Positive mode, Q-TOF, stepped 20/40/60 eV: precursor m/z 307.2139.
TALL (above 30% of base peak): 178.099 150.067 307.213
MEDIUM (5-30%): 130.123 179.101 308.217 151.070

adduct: [M+H]+
neutral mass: 306.2056
precursor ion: C16H27N4O2+
fragments: 178.099 C9H12N3O+; 150.067 C7H8N3O+; 130.123 C7H16NO+
formula: C16H26N4O2
rdbe: 6
groups: urea, morpholine, pyrazole
smiles: CCC1(C)CN(C(=O)Nc2cc(C3CCC3)nn2C)CCO1
